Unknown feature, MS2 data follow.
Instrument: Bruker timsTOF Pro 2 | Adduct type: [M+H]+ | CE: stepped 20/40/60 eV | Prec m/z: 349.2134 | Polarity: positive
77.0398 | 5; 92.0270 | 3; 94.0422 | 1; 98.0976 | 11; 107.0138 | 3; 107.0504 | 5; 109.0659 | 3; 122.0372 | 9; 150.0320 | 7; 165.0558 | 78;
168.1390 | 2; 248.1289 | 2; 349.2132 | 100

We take [M+H]+, so the intact neutral weighs 349.2134 - 1.0073 = 348.2061 Da.
30 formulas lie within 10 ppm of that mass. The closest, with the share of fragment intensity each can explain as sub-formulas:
C12H28N8O2S +1.5 ppm, 91%
C19H28N2O4 +3.5 ppm, 100%
C14H26F2N6O2 -6.9 ppm, 91%
Fragment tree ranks C19H28N2O4 first (+3.5 ppm, RDBE 7).
Sub-formulas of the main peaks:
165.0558 C9H9O3+, loss of C10H20N2O
122.0372 C7H6O2+, loss of C12H23N2O2
107.0504 C7H7O+, loss of C12H22N2O3
98.0976 C6H12N+, loss of C13H17NO4
77.0398 C6H5+, loss of C13H24N2O4; phenyl
Rough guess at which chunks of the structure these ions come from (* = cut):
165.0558 *C(=O)c1cc(OC)ccc1OC
98.0976 *CN1CCC(*)CC1
Solution: 2,5-dimethoxy-N-{1-[(oxolan-3-yl)methyl]piperidin-4-yl}benzamide (C19H28N2O4), SMILES COc1ccc(OC)c(C(=O)NC2CCN(CC3CCOC3)CC2)c1.
